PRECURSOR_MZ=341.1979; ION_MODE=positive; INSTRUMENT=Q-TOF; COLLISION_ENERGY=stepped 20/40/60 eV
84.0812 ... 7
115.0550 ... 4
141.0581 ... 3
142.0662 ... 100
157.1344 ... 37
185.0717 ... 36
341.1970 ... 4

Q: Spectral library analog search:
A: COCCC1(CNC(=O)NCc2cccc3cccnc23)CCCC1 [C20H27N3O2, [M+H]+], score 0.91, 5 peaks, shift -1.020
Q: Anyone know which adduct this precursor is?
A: [M+H]+
Q: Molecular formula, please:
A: C19H24N4O2
Q: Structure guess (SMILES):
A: N(Cc1cccc2cccnc12)C(=O)N1CCC(N(C)C(C)=O)CC1
